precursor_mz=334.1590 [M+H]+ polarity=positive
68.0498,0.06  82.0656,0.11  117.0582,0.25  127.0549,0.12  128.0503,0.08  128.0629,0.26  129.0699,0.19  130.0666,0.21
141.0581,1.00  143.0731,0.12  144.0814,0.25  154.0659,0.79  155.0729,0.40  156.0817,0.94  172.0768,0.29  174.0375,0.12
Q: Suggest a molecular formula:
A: C17H23N3O2S
Q: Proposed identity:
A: ({1-[(5,7-dimethylquinolin-8-yl)sulfonyl]pyrrolidin-3-yl}methyl)(methyl)amine
Q: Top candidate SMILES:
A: CNCC1CCN(S(=O)(=O)c2c(C)cc(C)c3cccnc23)C1
Q: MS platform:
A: Bruker timsTOF Pro 2
Q: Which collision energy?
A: 60 eV
Q: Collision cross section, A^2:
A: 174.4
